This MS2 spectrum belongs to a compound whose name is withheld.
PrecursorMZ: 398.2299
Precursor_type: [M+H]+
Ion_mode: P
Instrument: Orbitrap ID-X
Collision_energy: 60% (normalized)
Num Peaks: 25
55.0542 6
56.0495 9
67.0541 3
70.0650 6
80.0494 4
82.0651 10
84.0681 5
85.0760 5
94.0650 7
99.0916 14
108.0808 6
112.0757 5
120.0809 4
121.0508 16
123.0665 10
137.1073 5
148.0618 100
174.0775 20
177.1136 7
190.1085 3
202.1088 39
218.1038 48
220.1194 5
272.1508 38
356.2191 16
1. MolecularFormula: C20H27N7O2
2. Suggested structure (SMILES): CC(=O)N1CCN(CC#CCOC2CCN(c3ccc4nncn4n3)CC2)CC1
